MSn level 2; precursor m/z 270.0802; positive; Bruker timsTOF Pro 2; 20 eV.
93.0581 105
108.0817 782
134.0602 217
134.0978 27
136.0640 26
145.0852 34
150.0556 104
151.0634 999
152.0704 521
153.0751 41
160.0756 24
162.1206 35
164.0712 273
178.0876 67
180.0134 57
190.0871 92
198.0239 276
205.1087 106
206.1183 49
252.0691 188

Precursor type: [M+H]+
Which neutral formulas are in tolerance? C11H13FN3O2P (-0.1 ppm), C13H11N5S (-2.2 ppm), C12H15NO4S (+2.8 ppm), C9H19NO4S2 (-9.8 ppm); 22 CHNOPSFCl formulas within 10 ppm
Which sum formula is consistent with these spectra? C12H15NO4S
Does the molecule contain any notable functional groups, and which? carboxylic acid, aniline nitrogen, sulfonamide, benzene ring
Annotated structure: C=CCCS(=O)(=O)Nc1cc(C)cc(C(=O)O)c1
